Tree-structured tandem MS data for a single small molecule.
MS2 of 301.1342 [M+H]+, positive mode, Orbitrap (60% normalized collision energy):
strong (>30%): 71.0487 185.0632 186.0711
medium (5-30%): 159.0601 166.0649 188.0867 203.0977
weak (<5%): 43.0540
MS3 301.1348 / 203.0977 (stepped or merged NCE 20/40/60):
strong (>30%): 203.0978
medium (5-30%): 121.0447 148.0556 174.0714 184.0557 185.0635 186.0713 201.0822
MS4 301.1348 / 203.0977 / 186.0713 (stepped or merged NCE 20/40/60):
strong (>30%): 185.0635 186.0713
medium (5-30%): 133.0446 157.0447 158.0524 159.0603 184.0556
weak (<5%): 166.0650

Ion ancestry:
C17H18FN2O2+, minus C5H6O2 gives C12H12FN2+, minus H3N gives C12H9FN+
Best-fit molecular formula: C17H17FN2O2. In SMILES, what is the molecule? O1CCCC1C(=O)NCc1cccnc1-c1ccc(F)cc1. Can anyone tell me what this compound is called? N-{[2-(4-FLUOROPHENYL)PYRIDIN-3-YL]METHYL}OXOLANE-2-CARBOXAMIDE.
